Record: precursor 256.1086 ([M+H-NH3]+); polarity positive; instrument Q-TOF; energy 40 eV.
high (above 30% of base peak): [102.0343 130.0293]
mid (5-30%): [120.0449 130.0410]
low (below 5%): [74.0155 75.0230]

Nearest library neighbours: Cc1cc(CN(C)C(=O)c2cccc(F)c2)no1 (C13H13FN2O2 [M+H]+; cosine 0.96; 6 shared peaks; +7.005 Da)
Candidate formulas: C6H18ClFN8O (+1.0 ppm), C14H16N4O2 (+2.0 ppm), C11H20ClF3N2 (+4.3 ppm), C9H16F4N4O (+6.8 ppm); 19 CHNOPSFCl formulas within 10 ppm
Write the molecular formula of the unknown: C14H16N4O2
Identify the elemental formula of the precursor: C14H14N3O2+
Annotate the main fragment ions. 130.0293 C8H4NO+; 120.0449 C7H6NO+; 102.0343 C7H4N+; 75.0230 C6H3+
Deduced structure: c1nc(-c2ccc(C(=O)N3CCCC3CN)cc2)no1
